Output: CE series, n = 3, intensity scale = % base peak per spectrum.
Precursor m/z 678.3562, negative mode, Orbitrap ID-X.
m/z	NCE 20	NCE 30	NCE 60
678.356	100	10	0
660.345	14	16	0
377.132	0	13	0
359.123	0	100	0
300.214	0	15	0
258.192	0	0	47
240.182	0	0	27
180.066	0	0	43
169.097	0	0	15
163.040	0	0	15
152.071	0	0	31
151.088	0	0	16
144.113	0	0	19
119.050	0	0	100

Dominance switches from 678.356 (C30H48N9O9-) to 119.050 (C8H7O-) across the collision energy range.
adduct: [M-H]-
fragments: 660.345 C30H46N9O8-; 300.214 C12H26N7O2-; 240.182 C11H22N5O-; 180.066 C9H10NO3-; 169.097 C8H13N2O2-; 163.040 C9H7O3-; 152.071 C8H10NO2-; 151.088 C8H11N2O-
formula: C30H49N9O9
class: Organic acids and derivatives > Carboxylic acids and derivatives > Amino acids, peptides, and analogues
smiles: CC(C)C(NC(=O)C(CC(=O)O)NC(=O)C(CCCCN)NC(=O)C(N)CCCN=C(N)N)C(=O)NC(Cc1ccc(O)cc1)C(=O)O
name: Thymopentin
